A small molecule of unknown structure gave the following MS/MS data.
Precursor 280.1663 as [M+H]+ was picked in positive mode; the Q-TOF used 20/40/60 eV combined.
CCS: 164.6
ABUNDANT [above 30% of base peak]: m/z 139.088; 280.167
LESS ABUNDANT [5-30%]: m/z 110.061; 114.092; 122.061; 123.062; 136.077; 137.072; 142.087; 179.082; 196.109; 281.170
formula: C14H21N3O3
groups: amide, methoxy, pyridine
smiles: COc1cc(CNC(=O)CNC(=O)C(C)(C)C)ccn1
